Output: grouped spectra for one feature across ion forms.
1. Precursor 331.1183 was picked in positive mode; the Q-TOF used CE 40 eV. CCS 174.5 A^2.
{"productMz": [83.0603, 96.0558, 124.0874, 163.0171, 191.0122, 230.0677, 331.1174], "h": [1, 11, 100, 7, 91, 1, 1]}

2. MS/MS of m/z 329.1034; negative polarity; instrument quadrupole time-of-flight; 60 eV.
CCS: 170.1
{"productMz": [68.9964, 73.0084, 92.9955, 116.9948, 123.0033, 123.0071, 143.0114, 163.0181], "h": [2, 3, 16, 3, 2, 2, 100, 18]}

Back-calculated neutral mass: 330.1110 from 331.1183 as [M+H]+, 330.1107 from 329.1034 as [M-H]-.
FORMULA	C14H14F4N4O
FRAGMENTS	from the [M-H]- precursor, 163.0181 C7H3F4-; 143.0114 C7H2F3-
SMILES	n1c(CCCNC(=O)c2cccc(C(F)(F)F)c2F)n[nH]c1C
